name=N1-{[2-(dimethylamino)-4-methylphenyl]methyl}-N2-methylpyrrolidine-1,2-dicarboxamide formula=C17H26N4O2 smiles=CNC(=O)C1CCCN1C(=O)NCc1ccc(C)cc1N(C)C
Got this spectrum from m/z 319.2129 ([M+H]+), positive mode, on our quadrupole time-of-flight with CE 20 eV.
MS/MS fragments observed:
30-100% at m/z 129.1027 [C6H13N2O+] 148.1126 [C10H14N+] 191.1184 [C11H15N2O+].
5-30% at m/z 155.0821 [C7H11N2O2+].
0-5% at m/z 319.2135 [C17H27N4O2+].
